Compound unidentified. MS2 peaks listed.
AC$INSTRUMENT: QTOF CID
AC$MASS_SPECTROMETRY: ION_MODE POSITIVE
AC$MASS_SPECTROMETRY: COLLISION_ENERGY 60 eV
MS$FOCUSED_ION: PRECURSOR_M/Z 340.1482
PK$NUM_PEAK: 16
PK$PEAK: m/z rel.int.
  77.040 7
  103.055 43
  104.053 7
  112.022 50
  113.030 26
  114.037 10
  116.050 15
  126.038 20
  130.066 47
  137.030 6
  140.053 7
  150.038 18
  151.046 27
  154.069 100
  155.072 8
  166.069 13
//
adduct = [M+H]+
formula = C19H21N3OS
smiles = Cc1csc(C2CCCN(C(=O)CCc3ccc(C#N)cc3)C2)n1
name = 4-{3-[3-(4-methyl-1,3-thiazol-2-yl)piperidin-1-yl]-3-oxopropyl}benzonitrile
